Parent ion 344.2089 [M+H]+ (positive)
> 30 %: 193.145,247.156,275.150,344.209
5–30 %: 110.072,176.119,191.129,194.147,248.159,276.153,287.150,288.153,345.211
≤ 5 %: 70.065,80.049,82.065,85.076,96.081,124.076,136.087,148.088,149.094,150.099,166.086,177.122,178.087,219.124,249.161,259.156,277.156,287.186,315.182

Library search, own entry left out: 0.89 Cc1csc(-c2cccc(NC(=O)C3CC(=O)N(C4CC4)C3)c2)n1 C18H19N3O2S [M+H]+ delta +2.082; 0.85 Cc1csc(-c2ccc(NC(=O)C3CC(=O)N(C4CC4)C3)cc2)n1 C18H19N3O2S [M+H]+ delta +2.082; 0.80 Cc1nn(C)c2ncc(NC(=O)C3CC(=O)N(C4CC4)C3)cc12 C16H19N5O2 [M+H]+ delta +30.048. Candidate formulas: C15H26FN5O3 (-1.0 ppm), C18H25N5O2 (+2.3 ppm), C23H25N3 (-9.4 ppm); 28 CHNOPSFCl formulas within 10 ppm. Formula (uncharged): C18H25N5O2. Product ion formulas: 287.150 C15H19N4O2+, 275.150 C14H19N4O2+, 247.156 C13H19N4O+, 193.145 C10H17N4+, 176.119 C10H14N3+. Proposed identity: 1-cyclopropyl-4-(4-{5H,6H,7H-pyrrolo[2,1-c][1,2,4]triazol-3-yl}piperidine-1-carbonyl)pyrrolidin-2-one. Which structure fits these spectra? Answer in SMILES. O=C(C1CC(=O)N(C2CC2)C1)N1CCC(c2nnc3n2CCC3)CC1. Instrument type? Bruker timsTOF Pro 2. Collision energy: stepped 20/40/60 eV. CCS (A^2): 173.2.
